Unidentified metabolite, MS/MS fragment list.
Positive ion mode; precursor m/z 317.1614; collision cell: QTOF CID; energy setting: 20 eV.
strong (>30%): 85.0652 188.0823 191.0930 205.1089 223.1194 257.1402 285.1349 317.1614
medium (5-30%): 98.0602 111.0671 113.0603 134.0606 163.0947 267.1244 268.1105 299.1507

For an [M+H]+ ion, the uncharged species has mass 317.1614 - 1.0073 = 316.1541 Da.
Entry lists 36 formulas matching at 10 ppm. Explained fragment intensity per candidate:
C9H26ClN6O2P -0.7 ppm, 61%
C8H22ClFN8O2 +0.9 ppm, 83%
C16H20N4O3 +1.8 ppm, 92%
C10H21N8O2P +5.1 ppm, 70%
C9H17FN10O2 +6.7 ppm, 73%
C16H20N4O3 accounts for the largest share of fragment intensity and is selected (+1.8 ppm, RDBE 9).
With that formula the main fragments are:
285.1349 C15H17N4O2+, loss of methanol (CH4O)
257.1402 C14H17N4O+, loss of C2H4O2
223.1194 C10H15N4O2+, loss of C6H6O
205.1089 C10H13N4O+, loss of C6H8O2
85.0652 C5H9O+, loss of C11H12N4O2
Structural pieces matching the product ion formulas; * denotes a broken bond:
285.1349 *C1(C(=O)NCc2nc(COc3ccccc3)n[nH]2)CCC1
223.1194 *Cc1n[nH]c(CNC(=O)C2(OC)CCC2)n1
205.1089 *NCc1nc(COc2ccccc2)n[nH]1
85.0652 *C1(OC)CCC1
The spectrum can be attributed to 1-methoxy-N-{[3-(phenoxymethyl)-1H-1,2,4-triazol-5-yl]methyl}cyclobutane-1-carboxamide, C16H20N4O3, COC1(C(=O)NCc2nc(COc3ccccc3)n[nH]2)CCC1.
